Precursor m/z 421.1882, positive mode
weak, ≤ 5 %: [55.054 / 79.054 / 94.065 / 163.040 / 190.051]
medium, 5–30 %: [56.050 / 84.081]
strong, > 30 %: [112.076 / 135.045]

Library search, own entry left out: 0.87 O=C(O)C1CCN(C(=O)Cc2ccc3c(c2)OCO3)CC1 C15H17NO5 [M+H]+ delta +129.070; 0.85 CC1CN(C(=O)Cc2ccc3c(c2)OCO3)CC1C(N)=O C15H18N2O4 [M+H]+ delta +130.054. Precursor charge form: [M+H]+. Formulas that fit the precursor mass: C13H22F6N8O (-2.7 ppm), C23H24N4O4 (+2.8 ppm), C15H35Cl2N4O3P (-3.5 ppm), C17H31F3O6S (+3.8 ppm), C11H24F4N10OS (+4.2 ppm); 72 CHNOPSFCl formulas within 5 ppm. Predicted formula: C23H24N4O4. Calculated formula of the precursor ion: C23H25N4O4+. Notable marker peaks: 135.045 = methylenedioxybenzyl or methoxybenzoyl, 84.081 = tetrahydropyridinium (piperidine type). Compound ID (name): N-[(2H-1,3-BENZODIOXOL-5-YL)METHYL]-1-[3-(2-METHYLPHENYL)-1,2,4-OXADIAZOL-5-YL]PIPERIDINE-4-CARBOXAMIDE. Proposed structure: Cc1ccccc1-c1noc(N2CCC(C(=O)NCc3ccc4c(c3)OCO4)CC2)n1. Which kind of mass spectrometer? Orbitrap ID-X. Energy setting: 60% (normalized).
